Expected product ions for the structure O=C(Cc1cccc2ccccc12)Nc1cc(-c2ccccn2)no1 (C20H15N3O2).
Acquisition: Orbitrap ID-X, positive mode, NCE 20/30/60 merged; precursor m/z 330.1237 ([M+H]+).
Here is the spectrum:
96.0443 999
330.1241 751
162.0659 646
141.0699 430
145.0394 351
121.0394 179
119.0601 141
78.0338 125
120.0555 43
107.0602 28
163.0500 27
117.0448 24
186.0911 24
